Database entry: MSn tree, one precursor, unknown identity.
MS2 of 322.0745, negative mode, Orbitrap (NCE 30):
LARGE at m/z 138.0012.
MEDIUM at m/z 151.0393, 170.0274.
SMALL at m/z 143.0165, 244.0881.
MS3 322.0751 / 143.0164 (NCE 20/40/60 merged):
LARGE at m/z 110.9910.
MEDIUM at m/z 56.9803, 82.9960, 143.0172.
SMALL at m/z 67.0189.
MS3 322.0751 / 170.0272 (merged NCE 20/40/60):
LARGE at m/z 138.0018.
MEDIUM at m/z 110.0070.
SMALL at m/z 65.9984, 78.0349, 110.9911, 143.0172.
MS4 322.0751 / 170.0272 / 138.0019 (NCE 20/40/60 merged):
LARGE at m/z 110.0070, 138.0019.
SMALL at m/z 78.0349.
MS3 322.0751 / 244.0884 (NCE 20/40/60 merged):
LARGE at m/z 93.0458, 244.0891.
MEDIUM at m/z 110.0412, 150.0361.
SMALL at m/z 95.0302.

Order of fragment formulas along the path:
C15H16NO5S-, minus C9H9NO3 gives C6H7O2S-
C15H16NO5S-, minus C8H8O3 gives C7H8NO2S-, minus CH4O gives C6H4NOS-
1. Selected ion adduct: [M-H]-
2. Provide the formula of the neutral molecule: C15H17NO5S
3. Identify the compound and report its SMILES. C(=O)(Nc1sc(C)cc1C(=O)OC)C1CC=CCC1C(=O)O
4. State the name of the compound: 6-{[3-(methoxycarbonyl)-5-methylthiophen-2-yl]carbamoyl}cyclohex-3-ene-1-carboxylic acid
